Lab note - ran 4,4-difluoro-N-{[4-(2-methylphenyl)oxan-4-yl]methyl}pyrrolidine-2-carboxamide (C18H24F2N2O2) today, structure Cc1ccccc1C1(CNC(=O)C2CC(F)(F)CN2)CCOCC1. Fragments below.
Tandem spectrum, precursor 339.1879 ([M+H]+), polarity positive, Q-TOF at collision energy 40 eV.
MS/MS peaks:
strong (>30%): 106.0470 [C4H6F2N+] 143.0862
medium (5-30%): 105.0706 171.1176 145.1017 [C11H13+] 86.0404 [C4H5FN+] 128.0624 [C10H8+] 156.0939 [C12H12+]
